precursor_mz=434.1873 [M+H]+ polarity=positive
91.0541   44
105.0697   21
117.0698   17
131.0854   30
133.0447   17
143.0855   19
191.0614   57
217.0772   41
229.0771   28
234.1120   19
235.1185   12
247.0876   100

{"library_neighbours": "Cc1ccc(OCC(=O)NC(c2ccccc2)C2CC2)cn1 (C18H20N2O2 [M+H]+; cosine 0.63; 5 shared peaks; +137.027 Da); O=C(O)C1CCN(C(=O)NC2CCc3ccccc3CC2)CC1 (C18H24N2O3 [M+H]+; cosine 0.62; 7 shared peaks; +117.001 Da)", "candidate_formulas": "C25H24FN3O3 (-0.3 ppm), C17H28FN5O5S (+1.2 ppm), C11H26F6N7O2P (+2.4 ppm); 77 CHNOPSFCl formulas within 5 ppm", "formula": "C25H24FN3O3", "fragments": "229.0771 C13H10FN2O+, 217.0772 C12H10FN2O+, 191.0614 C10H8FN2O+, 131.0854 C10H11+, 91.0541 C7H7+", "groups": "amide; benzene ring; aryl fluoride", "smiles": "O=C(N1CC(n2nc(-c3cccc(F)c3)ccc2=O)C1)C1(c2ccccc2)CCOCC1", "instrument": "Orbitrap ID-X", "collision_energy": "NCE 60%"}
